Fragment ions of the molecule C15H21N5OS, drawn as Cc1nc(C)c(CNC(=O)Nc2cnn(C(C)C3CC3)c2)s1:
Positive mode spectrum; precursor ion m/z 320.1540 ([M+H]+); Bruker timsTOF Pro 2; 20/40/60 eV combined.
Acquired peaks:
mz,intensity,formula
169.0437,999,C7H9N2OS+
320.1545,590,C15H22N5OS+
114.0376,473,C5H8NS+
127.0454,339,C6H9NS+
126.0376,307,C6H8NS+
252.0919,199,C10H14N5OS+
85.0115,48,
110.0354,34,C4H4N3O+
143.0643,23,C6H11N2S+
Collision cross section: 185.8
